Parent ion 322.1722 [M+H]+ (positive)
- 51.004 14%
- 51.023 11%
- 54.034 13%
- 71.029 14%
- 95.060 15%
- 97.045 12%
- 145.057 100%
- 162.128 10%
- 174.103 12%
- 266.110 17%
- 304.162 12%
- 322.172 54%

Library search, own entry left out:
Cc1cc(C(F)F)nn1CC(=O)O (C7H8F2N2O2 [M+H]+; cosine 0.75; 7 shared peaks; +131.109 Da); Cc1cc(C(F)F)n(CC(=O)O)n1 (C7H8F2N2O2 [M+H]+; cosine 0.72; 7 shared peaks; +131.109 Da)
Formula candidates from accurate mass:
C17H21F2N3O (-1.1 ppm), C12H27N5OS2 (-2.4 ppm), C13H28N3O2PS (+2.9 ppm); 14 CHNOPSFCl formulas within 5 ppm
Elemental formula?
C17H21F2N3O
MS2 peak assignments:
304.162 C17H20F2N3+; 266.110 C13H14F2N3O+; 145.057 C6H7F2N2+; 95.060 C5H7N2+; 51.004 CHF2+
Characteristic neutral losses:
H2O (water) to 304.162
Tentative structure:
CCC(C)c1ccc(NC(=O)Cn2nc(C(F)F)cc2C)cc1
Instrument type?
Orbitrap ID-X, MSn scans merged into one pseudo-MS2
CE:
merged NCE 20/30/40/60
